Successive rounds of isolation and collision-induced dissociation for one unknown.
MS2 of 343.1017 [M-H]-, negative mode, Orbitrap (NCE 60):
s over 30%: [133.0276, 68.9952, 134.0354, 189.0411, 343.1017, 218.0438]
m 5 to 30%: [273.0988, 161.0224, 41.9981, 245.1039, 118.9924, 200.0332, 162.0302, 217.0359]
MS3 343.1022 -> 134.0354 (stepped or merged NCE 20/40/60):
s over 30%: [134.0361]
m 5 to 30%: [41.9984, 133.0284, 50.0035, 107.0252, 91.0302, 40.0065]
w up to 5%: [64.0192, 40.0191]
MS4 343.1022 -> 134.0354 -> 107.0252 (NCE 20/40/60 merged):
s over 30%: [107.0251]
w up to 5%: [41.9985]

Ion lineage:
C14H14F3N4O3- -(C8H10F3NO2)-> C6H4N3O- -(CHN)-> C5H3N2O-
Q: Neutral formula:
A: C14H15F3N4O3
Q: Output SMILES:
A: CC1(C)CN(C(=O)c2cnc3[nH]c(=O)[nH]c3c2)CC(C(F)(F)F)O1
